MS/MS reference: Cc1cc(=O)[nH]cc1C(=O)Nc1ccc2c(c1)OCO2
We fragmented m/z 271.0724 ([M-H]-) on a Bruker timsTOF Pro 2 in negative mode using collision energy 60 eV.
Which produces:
#m/z (Th) | I
108.046 | 1.00
107.038 | 0.12
93.022 | 0.09
90.035 | 0.05
106.030 | 0.03
95.013 | 0.02
67.020 | 0.02
